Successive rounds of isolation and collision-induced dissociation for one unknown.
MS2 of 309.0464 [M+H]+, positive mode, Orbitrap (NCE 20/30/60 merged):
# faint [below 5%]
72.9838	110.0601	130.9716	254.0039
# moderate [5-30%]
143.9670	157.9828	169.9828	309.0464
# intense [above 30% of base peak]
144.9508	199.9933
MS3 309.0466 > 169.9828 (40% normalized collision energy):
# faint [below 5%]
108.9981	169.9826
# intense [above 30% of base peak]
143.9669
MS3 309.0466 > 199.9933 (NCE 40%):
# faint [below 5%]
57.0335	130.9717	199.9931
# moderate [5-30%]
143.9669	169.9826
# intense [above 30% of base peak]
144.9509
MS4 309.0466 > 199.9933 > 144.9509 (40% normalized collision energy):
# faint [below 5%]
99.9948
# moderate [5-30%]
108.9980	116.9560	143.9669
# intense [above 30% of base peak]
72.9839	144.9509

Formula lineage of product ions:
C14H14ClN2O2S+ -(C7H9NO2)-> C7H5ClNS+
C14H14ClN2O2S+ -(C6H7NO)-> C8H7ClNOS+ -(C3H5N)-> C5H2ClOS+
1. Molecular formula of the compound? C14H13ClN2O2S
2. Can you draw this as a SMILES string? Cc1cc(OC2CN(C(=O)c3ccc(Cl)s3)C2)ccn1
3. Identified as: 4-{[1-(5-chlorothiophene-2-carbonyl)azetidin-3-yl]oxy}-2-methylpyridine
